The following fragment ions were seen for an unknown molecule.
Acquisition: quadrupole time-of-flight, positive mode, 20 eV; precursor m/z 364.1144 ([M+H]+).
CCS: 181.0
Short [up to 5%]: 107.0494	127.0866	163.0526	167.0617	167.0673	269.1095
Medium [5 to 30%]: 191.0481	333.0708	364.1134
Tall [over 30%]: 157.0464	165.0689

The [M+H]+ assignment implies a neutral mass of 364.1144 - 1.0073 = 363.1071 Da.
Got 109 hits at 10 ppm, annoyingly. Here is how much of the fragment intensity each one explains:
C12H13F4N7O2 +1.2 ppm, 100%
C15H15F2N7S -1.8 ppm, 100%
C14H19F2N3O4S +1.9 ppm, 100%
C17H16ClF2N5 +2.5 ppm, 100%
Coverage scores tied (C14H19F2N3O4S, C12H13F4N7O2); formula set to C14H19F2N3O4S (+1.9 ppm, RDBE 6).
The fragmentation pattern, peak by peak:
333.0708 C13H15F2N2O4S+, loss of methylamine (CH5N)
269.1095 C13H15F2N2O2+, loss of CH5NO2S
191.0481 C6H11N2O3S+, loss of C8H9F2NO
165.0689 C5H13N2O2S+, loss of C9H7F2NO2
157.0464 C8H7F2O+, loss of C6H13N3O3S
Which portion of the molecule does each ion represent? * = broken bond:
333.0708 *S(=O)(=O)C1CCN(C(=O)NCc2ccc(OC(F)F)cc2)C1
269.1095 *C1CCN(C(=O)NCc2ccc(OC(F)F)cc2)C1
191.0481 *C(=O)N1CCC(S(=O)(=O)NC)C1
165.0689 *N1CCC(S(=O)(=O)NC)C1
Record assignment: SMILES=CNS(=O)(=O)C1CCN(C(=O)NCc2ccc(OC(F)F)cc2)C1; formula=C14H19F2N3O4S
